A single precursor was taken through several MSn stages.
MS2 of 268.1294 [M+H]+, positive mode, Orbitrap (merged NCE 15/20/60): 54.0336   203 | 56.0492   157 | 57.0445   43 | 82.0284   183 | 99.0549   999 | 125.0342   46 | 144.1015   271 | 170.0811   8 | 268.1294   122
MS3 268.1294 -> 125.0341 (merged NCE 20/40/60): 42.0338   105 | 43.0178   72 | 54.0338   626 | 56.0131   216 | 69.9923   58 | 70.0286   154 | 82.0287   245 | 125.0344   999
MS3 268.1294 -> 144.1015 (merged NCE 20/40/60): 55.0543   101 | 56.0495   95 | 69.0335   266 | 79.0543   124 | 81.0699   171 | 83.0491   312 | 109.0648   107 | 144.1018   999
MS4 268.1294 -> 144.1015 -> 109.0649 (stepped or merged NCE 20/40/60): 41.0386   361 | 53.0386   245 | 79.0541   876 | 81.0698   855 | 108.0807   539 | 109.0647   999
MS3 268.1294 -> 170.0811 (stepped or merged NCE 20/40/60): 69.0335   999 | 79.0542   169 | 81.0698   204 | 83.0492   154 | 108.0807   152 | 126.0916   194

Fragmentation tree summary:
C12H18N3O4+ -(C7H13NO2)-> C5H5N2O2+
C12H18N3O4+ -(C5H4N2O2)-> C7H14NO2+ -(H5NO)-> C7H9O+
C12H18N3O4+ -(C4H6N2O)-> C8H12NO3+
1. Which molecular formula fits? C12H17N3O4
2. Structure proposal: Cc1cc(NC(=O)NCC2CC3COCC3O2)on1
